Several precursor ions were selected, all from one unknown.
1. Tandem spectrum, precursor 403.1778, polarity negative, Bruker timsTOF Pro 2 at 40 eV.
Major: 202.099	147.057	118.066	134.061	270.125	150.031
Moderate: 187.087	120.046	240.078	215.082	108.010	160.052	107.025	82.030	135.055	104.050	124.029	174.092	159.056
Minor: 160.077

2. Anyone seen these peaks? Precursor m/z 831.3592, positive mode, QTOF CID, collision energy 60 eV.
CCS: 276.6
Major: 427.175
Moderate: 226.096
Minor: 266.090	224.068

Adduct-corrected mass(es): 404.1851 from 403.1778 as [M-H]-, 404.1850 from 831.3592 as [2M+Na]+.
Formula: C23H24N4O3. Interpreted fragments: from the [2M+Na]+ precursor, 427.175 C23H24N4NaO3+; 266.090 C13H13N3NaO2+; 226.096 C11H13N3NaO+. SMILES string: CC(CNC(=O)c1ccccc1)c1noc(C2CCN(Cc3ccccc3)C2=O)n1. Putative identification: N-{2-[5-(1-benzyl-2-oxopyrrolidin-3-yl)-1,2,4-oxadiazol-3-yl]propyl}benzamide.
